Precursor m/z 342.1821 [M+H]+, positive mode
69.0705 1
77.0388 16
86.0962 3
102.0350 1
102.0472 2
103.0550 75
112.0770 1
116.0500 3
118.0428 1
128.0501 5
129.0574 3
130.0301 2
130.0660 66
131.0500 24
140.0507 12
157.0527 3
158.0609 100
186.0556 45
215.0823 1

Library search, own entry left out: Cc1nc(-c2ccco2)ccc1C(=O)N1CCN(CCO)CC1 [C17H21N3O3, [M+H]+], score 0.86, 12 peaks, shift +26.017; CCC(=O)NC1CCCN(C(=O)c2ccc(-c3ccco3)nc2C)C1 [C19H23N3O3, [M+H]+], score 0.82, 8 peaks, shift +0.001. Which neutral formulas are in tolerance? C14H26F3N3OS (-0.1 ppm), C19H23N3O3 (+2.6 ppm), C11H28ClN7OS (-4.8 ppm), C14H29F2N3S2 (-6.7 ppm), C9H27N9OS2 (-9.3 ppm); 41 CHNOPSFCl formulas within 10 ppm. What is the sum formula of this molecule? C19H23N3O3. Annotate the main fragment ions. 186.0556 C11H8NO2+, 158.0609 C10H8NO+, 140.0507 C10H6N+, 130.0660 C9H8N+, 77.0388 C6H5+. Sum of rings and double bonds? 10. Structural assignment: Cc1nc(-c2ccco2)ccc1C(=O)NCCC(=O)N1CCCCC1. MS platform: Bruker timsTOF Pro 2. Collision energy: 60 eV. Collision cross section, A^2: 191.3.
